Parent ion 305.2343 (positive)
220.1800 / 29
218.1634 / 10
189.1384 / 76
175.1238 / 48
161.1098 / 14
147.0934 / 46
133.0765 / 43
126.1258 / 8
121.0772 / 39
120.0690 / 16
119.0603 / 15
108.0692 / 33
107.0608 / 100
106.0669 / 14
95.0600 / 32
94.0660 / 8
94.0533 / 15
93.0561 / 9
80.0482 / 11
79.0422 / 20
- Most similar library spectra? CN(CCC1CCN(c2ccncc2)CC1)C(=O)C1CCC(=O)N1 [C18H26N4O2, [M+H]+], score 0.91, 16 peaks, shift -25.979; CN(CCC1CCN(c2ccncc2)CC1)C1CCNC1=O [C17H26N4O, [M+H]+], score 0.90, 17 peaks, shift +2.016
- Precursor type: [M+H]+
- Candidate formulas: C17H28N4O (+2.3 ppm), C16H32O5 (+6.7 ppm), C10H25FN10 (+7.4 ppm), C14H32N4OS (-8.7 ppm); 8 CHNOPSFCl formulas within 10 ppm
- Which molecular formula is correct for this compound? C17H28N4O
- Give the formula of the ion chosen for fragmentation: C17H29N4O+
- Report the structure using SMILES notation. CCC(N)C(=O)N(C)CCC1CCN(c2ccncc2)CC1
- Which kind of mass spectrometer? Bruker timsTOF Pro 2
- CE: 60 eV
- CCS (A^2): 175.4
